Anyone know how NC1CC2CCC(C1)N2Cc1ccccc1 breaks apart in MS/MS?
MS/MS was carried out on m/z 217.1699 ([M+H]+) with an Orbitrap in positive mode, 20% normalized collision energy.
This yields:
217.170=999 <C14H21N2+>
200.143=280 <C14H18N+>
91.054=51 <C7H7+>
174.128=31 <C12H16N+>
